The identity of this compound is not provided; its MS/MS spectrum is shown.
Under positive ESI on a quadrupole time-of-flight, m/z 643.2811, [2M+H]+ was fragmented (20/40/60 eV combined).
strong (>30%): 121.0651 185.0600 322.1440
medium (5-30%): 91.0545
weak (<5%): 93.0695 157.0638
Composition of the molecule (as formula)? C20H19NO3. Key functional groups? amide, methoxy, benzene ring. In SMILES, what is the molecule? COc1ccc2cc(C(=O)NCc3ccccc3OC)ccc2c1. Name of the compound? 6-methoxy-N-[(2-methoxyphenyl)methyl]naphthalene-2-carboxamide.
